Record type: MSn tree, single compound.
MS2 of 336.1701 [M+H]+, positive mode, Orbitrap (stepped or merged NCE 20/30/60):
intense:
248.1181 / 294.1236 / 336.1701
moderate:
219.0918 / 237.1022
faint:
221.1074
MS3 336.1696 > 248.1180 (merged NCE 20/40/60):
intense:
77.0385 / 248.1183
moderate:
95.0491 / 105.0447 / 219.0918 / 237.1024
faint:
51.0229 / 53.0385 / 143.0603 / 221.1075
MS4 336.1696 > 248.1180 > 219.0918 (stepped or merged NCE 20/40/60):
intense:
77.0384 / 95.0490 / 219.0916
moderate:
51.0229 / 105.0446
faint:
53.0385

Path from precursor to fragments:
C20H22N3O2+ -(C4H8O2)-> C16H14N3+ -(CH3N)-> C15H11N2+
Formula	C20H21N3O2
Smiles	Cc1ccc2nc(NCC(=O)OC(C)C)nc(-c3ccccc3)c2c1
